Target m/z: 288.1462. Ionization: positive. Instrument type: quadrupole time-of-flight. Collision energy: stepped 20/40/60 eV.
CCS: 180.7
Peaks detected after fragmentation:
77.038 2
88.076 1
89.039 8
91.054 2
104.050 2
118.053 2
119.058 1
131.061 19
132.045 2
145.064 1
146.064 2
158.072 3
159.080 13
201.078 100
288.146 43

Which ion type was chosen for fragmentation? [M+H]+. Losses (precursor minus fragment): C4H9NO (morpholine) to 201.078. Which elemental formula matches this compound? C14H17N5O2. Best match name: N-{[4-(1H-1,2,4-triazol-1-yl)phenyl]methyl}morpholine-4-carboxamide. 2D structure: O=C(NCc1ccc(-n2cncn2)cc1)N1CCOCC1.
